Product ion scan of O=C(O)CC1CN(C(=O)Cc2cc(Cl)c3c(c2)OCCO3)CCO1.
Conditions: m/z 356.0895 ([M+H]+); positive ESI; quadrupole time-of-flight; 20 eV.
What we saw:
	(356.090, 999)
	(338.079, 25)
	(296.069, 56)
	(183.022, 408)
	(146.082, 459)
	(128.071, 472)
	(110.061, 23)
	(86.061, 25)
CCS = 183.6
